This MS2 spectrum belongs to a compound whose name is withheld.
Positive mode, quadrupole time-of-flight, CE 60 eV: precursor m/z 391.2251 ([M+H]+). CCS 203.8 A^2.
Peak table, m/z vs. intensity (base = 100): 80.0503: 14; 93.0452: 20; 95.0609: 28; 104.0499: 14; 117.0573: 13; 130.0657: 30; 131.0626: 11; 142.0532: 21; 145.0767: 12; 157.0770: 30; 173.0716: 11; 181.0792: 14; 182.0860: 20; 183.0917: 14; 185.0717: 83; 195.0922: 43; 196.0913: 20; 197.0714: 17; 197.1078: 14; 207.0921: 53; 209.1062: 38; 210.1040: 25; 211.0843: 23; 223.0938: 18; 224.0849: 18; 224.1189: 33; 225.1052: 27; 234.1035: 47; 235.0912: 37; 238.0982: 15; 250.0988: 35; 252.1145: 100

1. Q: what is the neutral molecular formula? C22H26N6O
2. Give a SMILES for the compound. CCNC(=O)c1cn(-c2ccccc2)nc1C1CCCN(Cc2cncnc2)C1
3. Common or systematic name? N-ethyl-1-phenyl-3-{1-[(pyrimidin-5-yl)methyl]piperidin-3-yl}-1H-pyrazole-4-carboxamide
